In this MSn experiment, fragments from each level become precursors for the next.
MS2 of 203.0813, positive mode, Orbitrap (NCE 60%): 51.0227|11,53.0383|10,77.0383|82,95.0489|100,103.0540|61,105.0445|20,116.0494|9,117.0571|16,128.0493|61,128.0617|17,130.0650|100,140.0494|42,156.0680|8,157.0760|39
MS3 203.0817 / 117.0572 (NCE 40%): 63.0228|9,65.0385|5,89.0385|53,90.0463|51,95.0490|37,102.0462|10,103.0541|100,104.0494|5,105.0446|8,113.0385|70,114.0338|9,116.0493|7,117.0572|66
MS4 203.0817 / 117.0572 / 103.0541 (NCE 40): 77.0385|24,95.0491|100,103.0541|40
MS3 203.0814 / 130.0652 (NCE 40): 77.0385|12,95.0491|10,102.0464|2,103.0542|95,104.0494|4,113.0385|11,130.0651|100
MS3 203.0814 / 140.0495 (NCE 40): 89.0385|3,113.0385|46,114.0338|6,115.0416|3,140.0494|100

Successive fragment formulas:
C11H11N2O2+, minus CH5NO2 gives C10H6N+
{"adduct": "[M+H]+", "formula": "C11H10N2O2", "smiles": "O=C(O)Cn1ccc(-c2ccccc2)n1"}
